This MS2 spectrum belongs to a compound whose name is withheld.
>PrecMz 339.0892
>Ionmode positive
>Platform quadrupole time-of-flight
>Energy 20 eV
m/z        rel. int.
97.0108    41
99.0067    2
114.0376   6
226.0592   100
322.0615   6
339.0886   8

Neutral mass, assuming [M+H]+: 339.0892 - 1.0073 = 338.0819 Da.
Accurate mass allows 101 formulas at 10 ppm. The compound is C15H13F3N4S (+1.8 ppm, 10 rings plus double bonds).
Fragments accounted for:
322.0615 C15H11F3N3S+, loss of ammonia (H3N)
226.0592 C10H7F3N3+, loss of C5H7NS
114.0376 C5H8NS+, loss of C10H6F3N3
97.0108 C5H5S+, loss of C10H9F3N4
The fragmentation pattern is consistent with FC(F)(F)c1cccc(C(NCc2ccsc2)c2nnc[nH]2)c1, formula C15H13F3N4S.
